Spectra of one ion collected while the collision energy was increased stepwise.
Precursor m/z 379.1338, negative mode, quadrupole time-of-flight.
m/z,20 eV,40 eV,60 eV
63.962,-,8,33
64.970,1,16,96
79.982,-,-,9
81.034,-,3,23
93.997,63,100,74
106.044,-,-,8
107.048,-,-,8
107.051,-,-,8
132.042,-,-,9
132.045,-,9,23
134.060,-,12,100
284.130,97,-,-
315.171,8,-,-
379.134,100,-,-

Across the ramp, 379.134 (C18H23N2O5S-) is the base peak at the low end and 134.060 (C8H8NO-) at the high end.
1. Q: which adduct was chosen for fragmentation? [M-H]-
2. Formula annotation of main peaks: 284.130 C17H18NO3-; 134.060 C8H8NO-; 132.045 C8H6NO-; 93.997 CH4NO2S-; 81.034 C5H5O-; 64.970 HO2S-; 63.962 O2S-
3. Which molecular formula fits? C18H24N2O5S
4. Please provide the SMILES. N(C)S(=O)(=O)c1cc(C(=O)NCc2ccc(OCCC)cc2C)c(C)o1
